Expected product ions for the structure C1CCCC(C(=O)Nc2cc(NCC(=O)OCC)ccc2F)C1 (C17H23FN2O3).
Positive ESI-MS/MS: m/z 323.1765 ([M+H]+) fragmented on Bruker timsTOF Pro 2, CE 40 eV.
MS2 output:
83.086=15;111.048=9;126.059=6;139.067=100;140.051=2;213.104=4;229.134=5;249.141=88
Collision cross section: 187.4
